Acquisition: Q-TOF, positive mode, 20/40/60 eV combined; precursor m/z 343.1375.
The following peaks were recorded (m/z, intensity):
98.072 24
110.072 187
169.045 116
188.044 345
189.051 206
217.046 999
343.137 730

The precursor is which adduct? [M+H]+
Molecule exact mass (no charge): 342.1292
Which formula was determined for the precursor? C18H17F2N4O+
Which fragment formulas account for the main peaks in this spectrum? 217.046 C13H7F2O+; 189.051 C12H7F2+; 188.044 C12H6F2+; 169.045 C12H6F+; 110.072 C5H8N3+
Annotate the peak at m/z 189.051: C12H7F2+
Fragment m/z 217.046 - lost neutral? C5H10N4
Which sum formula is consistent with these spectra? C18H16F2N4O
Double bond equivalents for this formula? 12
Structural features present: amide, benzene ring, aryl fluoride
Library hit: N-[(4,5-dimethyl-4H-1,2,4-triazol-3-yl)methyl]-3,4'-difluoro-[1,1'-biphenyl]-4-carboxamide
SMILES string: Cc1nnc(CNC(=O)c2ccc(-c3ccc(F)cc3)cc2F)n1C
